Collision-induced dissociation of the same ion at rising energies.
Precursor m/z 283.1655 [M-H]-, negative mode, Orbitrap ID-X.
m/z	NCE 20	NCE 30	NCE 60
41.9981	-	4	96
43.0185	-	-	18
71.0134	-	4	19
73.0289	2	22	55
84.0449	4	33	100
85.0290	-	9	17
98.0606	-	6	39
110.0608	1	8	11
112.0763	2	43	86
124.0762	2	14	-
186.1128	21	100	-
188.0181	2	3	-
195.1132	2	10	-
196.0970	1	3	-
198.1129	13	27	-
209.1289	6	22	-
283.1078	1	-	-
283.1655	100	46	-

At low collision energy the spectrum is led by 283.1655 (C14H23N2O4-); at high energy, 84.0449 (C4H6NO-) takes over.
1. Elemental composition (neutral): C14H24N2O4
2. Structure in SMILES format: CC(O)(CO)CNC(=O)C1CCCN(C(=O)C2CC2)C1
3. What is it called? 1-cyclopropanecarbonyl-N-(2,3-dihydroxy-2-methylpropyl)piperidine-3-carboxamide
